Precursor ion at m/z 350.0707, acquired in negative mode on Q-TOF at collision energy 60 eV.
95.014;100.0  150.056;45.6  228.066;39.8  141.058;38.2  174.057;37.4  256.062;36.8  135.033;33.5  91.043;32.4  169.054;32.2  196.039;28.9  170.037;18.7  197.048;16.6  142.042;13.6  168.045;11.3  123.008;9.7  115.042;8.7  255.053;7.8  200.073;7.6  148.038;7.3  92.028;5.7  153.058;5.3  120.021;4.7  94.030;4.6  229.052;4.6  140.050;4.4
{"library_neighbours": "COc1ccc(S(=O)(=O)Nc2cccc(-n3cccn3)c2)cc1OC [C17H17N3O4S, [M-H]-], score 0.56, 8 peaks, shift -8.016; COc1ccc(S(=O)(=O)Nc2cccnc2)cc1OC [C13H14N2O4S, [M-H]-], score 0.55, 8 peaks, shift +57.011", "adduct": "[M-H]-", "neutral_mass": "351.0777", "candidate_formulas": "C10H16F3NO9 (+0.7 ppm), C16H17NO6S (+0.9 ppm), C9H23ClN3O5PS (-1.4 ppm), C8H13F4N5O6 (-6.3 ppm), C12H10F5N5O2 (+7.2 ppm); 102 CHNOPSFCl formulas within 10 ppm", "formula": "C16H17NO6S", "fragments": "150.056 C8H8NO2-, 148.038 C8H6NO2-, 135.033 C7H5NO2-, 92.028 C6H4O-, 91.043 C6H5N-", "smiles": "COC(=O)c1cccc(NS(=O)(=O)c2cc(OC)ccc2OC)c1"}
